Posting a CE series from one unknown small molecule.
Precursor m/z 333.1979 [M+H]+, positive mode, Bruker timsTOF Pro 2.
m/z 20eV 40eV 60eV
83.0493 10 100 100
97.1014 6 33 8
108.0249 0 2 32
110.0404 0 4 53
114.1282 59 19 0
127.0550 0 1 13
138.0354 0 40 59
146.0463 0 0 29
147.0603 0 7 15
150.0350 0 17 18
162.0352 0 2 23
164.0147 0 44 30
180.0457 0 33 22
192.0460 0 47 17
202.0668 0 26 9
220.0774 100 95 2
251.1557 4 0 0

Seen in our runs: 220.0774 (C12H11FNO2+) tops the low-energy scan, 83.0493 (C5H7O+) tops the high-energy scan.
Fragments: 220.0774 C12H11FNO2+, 202.0668 C12H9FNO+, 192.0460 C10H7FNO2+, 180.0457 C9H7FNO2+, 164.0147 C8H3FNO2+, 162.0352 C9H5FNO+, 150.0350 C8H5FNO+, 146.0463 C8H6N2O+
Formula: C19H25FN2O2
Smiles: CC1CC1C(=O)Nc1ccc(F)cc1C(=O)NC1CCCCCC1
